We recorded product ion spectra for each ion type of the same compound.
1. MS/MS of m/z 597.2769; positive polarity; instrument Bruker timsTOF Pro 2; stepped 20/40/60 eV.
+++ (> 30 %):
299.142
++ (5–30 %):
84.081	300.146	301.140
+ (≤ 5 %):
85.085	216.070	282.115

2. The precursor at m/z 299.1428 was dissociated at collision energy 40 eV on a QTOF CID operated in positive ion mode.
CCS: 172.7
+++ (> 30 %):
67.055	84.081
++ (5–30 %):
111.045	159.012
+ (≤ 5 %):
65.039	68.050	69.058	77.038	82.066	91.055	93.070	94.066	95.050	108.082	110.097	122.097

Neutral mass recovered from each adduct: 298.1348 from 597.2769 as [2M+H]+, 298.1355 from 299.1428 as [M+H]+.
1. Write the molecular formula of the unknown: C14H22N2O3S
2. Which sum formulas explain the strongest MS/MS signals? from the [M+H]+ precursor, 159.012 C6H7O3S+, 84.081 C5H10N+, 82.066 C5H8N+, 67.055 C5H7+, 65.039 C5H5+
3. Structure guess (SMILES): Cc1cc(S(=O)(=O)N(C)C2CC3CCC(C2)N3)c(C)o1
